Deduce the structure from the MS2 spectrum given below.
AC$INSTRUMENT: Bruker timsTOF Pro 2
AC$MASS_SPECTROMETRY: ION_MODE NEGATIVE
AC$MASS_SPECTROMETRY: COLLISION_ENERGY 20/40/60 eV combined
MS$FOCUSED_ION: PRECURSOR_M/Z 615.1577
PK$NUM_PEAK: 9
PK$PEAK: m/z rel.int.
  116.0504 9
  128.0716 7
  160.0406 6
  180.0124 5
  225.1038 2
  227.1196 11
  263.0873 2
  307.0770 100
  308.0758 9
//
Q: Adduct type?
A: [2M-H]-
Q: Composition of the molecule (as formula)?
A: C14H16N2O4S
Q: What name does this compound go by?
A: 2-[N-cyclobutyl(3-cyanophenyl)methanesulfonamido]acetic acid
Q: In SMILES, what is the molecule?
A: N#Cc1cccc(CS(=O)(=O)N(CC(=O)O)C2CCC2)c1
